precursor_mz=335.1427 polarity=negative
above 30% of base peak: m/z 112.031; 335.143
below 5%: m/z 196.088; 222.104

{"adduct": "[M-H]-", "neutral_mass": "336.1510", "formula": "C15H18F2N6O", "smiles": "C1CN(c2ncncc2F)CCN1c1nc(C(C)C)c(F)c(=O)[nH]1", "instrument": "Orbitrap ID-X", "collision_energy": "NCE 20"}
